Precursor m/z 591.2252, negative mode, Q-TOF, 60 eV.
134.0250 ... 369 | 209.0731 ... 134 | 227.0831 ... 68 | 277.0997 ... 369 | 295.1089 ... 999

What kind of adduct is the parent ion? [2M-H]-. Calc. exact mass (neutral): 296.1161. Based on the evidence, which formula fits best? C17H16N2O3. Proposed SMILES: O=C(Nc1ccccc1O)c1cccc(NC(=O)C2CC2)c1.
